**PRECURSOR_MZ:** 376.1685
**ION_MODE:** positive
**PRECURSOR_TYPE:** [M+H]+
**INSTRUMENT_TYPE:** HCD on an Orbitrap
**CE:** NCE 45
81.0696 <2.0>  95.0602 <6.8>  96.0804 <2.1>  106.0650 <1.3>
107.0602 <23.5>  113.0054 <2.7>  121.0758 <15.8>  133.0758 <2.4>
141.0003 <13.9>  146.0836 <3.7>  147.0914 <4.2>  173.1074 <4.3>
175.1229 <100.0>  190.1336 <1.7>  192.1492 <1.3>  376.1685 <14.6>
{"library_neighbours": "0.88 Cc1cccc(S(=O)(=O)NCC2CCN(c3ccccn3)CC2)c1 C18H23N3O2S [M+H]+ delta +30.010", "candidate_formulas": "C19H25N3O3S (-1.2 ppm), C20H18FN7 (+1.2 ppm), C19H22FN3O4 (+4.8 ppm); 41 CHNOPSFCl formulas within 5 ppm", "formula": "C19H25N3O3S", "fragments": "175.1229 C11H15N2+; 121.0758 C7H9N2+; 107.0602 C6H7N2+", "groups": "sulfonamide; benzene ring; pyridine; piperidine", "smiles": "C1(CNS(=O)(=O)c2ccccc2OCC)CCN(c2ccccn2)CC1"}
